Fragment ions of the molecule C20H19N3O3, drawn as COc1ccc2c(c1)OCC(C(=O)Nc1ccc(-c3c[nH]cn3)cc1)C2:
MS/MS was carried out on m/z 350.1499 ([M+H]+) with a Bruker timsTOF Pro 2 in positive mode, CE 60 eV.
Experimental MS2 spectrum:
strong (>30%): 133.0767 159.0806 [C11H11O+] 160.0877 [C9H10N3+] 214.0983 [C12H12N3O+]
medium (5-30%): 106.0662 [C7H8N+] 116.0501 [C8H6N+] 117.0574 [C8H7N+] 131.0608 132.0689 137.0603 [C8H9O2+] 143.0619 [C9H7N2+] 145.0768 [C9H9N2+] 158.0720 [C9H8N3+] 161.0798 172.0879 [C10H10N3+] 196.0877 [C12H10N3+]
